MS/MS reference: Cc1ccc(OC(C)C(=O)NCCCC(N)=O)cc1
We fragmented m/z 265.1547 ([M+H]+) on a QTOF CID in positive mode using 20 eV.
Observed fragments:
265.155[3] "C14H21N2O3+";140.071[100] "C7H10NO2+";135.081[67] "C9H11O+";112.076[10] "C6H10NO+";107.086[6] "C8H11+";98.061[5] "C5H8NO+";91.055[3] "C7H7+";86.061[41] "C4H8NO+"
